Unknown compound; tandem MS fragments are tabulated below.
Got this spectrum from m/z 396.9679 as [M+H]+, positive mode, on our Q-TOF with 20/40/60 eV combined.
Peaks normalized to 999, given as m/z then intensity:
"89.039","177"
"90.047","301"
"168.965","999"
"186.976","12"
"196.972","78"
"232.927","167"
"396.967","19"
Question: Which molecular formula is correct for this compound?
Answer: C12H11BrF2N2O4S
Question: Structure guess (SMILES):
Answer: Brc1ccc(C)c(S(=O)(=O)Nc2c(OC(F)F)noc2C)c1
Question: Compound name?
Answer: 5-bromo-N-[3-(difluoromethoxy)-5-methyl-1,2-oxazol-4-yl]-2-methylbenzene-1-sulfonamide
